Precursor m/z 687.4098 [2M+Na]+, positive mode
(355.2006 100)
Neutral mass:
332.2100
Based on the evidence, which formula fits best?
C19H28N2O3
Count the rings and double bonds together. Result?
7
Which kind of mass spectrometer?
Bruker timsTOF Pro 2
CE:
stepped 20/40/60 eV
CCS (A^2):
267.1
